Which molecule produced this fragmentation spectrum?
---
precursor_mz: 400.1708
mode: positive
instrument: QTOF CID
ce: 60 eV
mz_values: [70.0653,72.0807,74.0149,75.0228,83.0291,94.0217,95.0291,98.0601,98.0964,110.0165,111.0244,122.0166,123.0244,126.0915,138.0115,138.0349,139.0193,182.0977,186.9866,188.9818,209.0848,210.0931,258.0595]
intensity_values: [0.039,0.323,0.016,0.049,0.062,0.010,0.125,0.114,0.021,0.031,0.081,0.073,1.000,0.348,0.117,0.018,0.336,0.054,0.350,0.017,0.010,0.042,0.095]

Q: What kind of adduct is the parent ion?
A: [M+H]+
Q: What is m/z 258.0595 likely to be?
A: C11H13FNO3S+
Q: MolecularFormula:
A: C18H26FN3O4S
Q: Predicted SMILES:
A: CCN(CC)S(=O)(=O)c1ccc(F)c(C(=O)NCCC(=O)N2CCCC2)c1
